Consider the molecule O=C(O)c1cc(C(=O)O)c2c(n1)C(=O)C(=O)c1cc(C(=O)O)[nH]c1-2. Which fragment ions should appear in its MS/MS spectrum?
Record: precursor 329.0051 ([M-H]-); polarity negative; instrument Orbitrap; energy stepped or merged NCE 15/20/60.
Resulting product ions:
(65.998, 77) (114.034, 23) (115.030, 33) (141.045, 126) (142.029, 87) (168.032, 58) (169.040, 210) (170.024, 100) (196.027, 59)(C11H4N2O2-) (197.035, 116)(C11H5N2O2-) (241.025, 1000)(C12H5N2O4-) (285.014, 454)(C13H5N2O6-) (329.004, 110)(C14H5N2O8-)
